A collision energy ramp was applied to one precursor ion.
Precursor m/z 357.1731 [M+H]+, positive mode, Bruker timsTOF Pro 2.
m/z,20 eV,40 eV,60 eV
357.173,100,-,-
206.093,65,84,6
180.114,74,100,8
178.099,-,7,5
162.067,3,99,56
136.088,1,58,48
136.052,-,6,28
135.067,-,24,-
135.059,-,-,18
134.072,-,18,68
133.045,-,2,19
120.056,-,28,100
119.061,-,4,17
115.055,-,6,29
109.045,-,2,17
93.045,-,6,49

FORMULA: C19H21FN4O2
SMILES: O=C(Nc1cccnc1N1CCOCC1)NC1CC1c1cccc(F)c1
NAME: 3-[(1R,2S)-2-(3-fluorophenyl)cyclopropyl]-1-[2-(morpholin-4-yl)pyridin-3-yl]urea
